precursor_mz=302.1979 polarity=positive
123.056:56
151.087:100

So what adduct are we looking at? [M+H]+
Assigned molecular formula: C16H23N5O
Structure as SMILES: CCn1nc(C)c(C(=O)N2CCCC(c3ncc[nH]3)C2)c1C
Which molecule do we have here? 1-(1-ethyl-3,5-dimethyl-1H-pyrazole-4-carbonyl)-3-(1H-imidazol-2-yl)piperidine
Instrument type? Bruker timsTOF Pro 2
CE: 40 eV
CCS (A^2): 172.5
